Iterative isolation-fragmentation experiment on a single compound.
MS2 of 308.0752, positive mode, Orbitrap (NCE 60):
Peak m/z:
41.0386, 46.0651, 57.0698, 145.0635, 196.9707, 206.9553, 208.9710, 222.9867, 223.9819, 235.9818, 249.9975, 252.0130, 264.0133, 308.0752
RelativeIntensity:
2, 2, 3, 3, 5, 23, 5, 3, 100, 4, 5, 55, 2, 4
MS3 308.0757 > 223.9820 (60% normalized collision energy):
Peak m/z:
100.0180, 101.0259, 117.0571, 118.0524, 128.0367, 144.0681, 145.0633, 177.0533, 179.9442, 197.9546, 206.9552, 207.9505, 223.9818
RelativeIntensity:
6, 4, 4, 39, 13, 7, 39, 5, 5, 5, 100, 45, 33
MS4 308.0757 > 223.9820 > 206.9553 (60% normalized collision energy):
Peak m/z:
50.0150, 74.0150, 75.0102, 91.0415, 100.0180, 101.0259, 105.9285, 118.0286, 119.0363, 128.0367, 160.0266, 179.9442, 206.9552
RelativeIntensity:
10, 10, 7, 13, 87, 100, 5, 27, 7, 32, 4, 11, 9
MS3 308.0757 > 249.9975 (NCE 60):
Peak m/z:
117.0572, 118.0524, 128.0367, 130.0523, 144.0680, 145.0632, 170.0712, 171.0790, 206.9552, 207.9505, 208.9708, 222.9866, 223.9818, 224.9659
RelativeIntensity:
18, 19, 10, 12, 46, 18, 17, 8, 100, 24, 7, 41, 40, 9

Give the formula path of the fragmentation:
C14H19BrN3+ -(C6H12)-> C8H7BrN3+ -(H3N)-> C8H4BrN2+
C14H19BrN3+ -(C4H10)-> C10H9BrN3+
ADDUCT: [M+H]+
FORMULA: C14H18BrN3
SMILES: c12cc(Br)ccc1ncnc2N(CC)CCCC
